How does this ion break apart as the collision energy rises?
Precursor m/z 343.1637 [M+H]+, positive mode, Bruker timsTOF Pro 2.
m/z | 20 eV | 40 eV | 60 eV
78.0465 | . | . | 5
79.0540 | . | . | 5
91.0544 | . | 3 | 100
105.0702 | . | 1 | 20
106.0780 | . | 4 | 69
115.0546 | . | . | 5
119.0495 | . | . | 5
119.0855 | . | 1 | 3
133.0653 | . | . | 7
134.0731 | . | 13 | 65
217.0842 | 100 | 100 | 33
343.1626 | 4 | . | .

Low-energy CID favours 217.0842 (C11H12F3O+), whereas high-energy CID favours 91.0544 (C7H7+).
Fragments: 217.0842 C11H12F3O+, 134.0731 C9H10O+, 106.0780 C8H10+, 105.0702 C8H9+, 91.0544 C7H7+
Formula: C17H21F3N2O2
Smiles: O=C(CN(C)Cc1cc(C)c(OCC(F)(F)F)c(C)c1)NCC#C
